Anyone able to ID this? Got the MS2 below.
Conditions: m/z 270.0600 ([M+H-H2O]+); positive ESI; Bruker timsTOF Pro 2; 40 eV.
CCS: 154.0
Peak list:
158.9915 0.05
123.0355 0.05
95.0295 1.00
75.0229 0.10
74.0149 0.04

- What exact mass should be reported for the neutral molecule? 287.0628
- Identify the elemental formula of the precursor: C12H13FNO3S+
- Assign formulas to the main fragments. 158.9915 C6H4FO2S+; 123.0355 C3H9NO2S+; 95.0295 C6H4F+; 75.0229 C6H3+; 74.0149 C6H2+
- Ion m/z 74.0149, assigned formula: C6H2+
- What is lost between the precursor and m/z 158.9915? C6H9NO
- Which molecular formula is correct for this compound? C12H14FNO4S
- Count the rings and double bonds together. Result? 6
- Substructures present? carboxylic acid; sulfonamide; benzene ring; aryl fluoride
- What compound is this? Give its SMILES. O=C(O)C1CCC(NS(=O)(=O)c2ccc(F)cc2)C1
